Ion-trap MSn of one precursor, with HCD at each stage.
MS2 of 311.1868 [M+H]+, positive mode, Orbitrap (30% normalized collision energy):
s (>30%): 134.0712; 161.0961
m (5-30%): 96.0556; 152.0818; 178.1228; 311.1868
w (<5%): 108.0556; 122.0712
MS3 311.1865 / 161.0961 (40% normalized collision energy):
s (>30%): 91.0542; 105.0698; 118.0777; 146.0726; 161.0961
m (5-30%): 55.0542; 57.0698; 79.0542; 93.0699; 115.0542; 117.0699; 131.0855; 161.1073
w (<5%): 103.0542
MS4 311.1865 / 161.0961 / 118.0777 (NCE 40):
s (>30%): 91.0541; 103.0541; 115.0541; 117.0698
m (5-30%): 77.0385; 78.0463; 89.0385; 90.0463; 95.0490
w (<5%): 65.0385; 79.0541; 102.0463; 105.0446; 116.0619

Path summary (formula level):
C18H23N4O+, minus C7H10N4 gives C11H13O+, minus C2H3O gives C9H10+
Question: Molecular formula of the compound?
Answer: C18H22N4O
Question: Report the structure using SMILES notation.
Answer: CC(C)(C)c1ccc(C(=O)N2CC(Nc3ccncn3)C2)cc1
